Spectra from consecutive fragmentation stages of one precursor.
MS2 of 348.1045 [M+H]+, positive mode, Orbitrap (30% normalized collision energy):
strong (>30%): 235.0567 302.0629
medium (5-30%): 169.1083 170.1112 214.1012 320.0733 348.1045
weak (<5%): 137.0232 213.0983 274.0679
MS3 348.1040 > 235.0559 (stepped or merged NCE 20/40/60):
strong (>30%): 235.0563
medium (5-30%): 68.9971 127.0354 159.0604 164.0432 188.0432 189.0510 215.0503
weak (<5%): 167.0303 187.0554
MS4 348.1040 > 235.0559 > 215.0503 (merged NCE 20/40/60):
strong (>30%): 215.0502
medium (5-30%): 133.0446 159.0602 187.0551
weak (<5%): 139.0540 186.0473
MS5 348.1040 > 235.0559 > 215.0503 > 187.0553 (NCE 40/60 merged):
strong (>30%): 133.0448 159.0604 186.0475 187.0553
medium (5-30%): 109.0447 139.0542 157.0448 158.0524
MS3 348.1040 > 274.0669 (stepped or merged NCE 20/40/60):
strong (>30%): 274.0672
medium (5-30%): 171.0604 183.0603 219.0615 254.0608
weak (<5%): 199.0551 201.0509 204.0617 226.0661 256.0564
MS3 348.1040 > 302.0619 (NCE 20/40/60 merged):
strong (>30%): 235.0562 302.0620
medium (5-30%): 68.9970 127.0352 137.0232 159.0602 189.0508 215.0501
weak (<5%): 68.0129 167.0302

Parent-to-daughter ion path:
C18H16F2NO4+ -(C3H6O2)-> C15H10F2NO2+
C18H16F2NO4+ -(C2H6O)-> C16H10F2NO3+
{"formula": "C18H15F2NO4", "smiles": "CCOC(=O)C1=C(N)Oc2cc(O)ccc2C1c1ccc(F)cc1F"}
